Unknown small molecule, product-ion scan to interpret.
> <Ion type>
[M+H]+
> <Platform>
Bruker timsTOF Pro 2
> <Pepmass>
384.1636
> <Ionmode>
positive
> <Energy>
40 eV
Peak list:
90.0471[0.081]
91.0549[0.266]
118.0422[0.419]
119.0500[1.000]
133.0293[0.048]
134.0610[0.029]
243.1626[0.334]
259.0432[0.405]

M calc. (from [M+H]+): 384.1636 - 1.0073 = 383.1563 Da
87 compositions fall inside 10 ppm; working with C22H25NO3S (+2.1 ppm; RDBE 11).
MS2 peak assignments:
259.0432 C14H11O3S+, loss of C8H15N
243.1626 C16H21NO+, loss of C6H5O2S
119.0500 C8H7O+, loss of C14H19NO2S
118.0422 C8H6O+, loss of C14H20NO2S
91.0549 C7H7+, loss of C15H19NO3S; benzyl/tropylium
90.0471 C7H6+, loss of C15H20NO3S
Match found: C22H25NO3S / O=C(c1cccc(CS(=O)(=O)c2ccccc2)c1)N1CCCC1C1CCC1
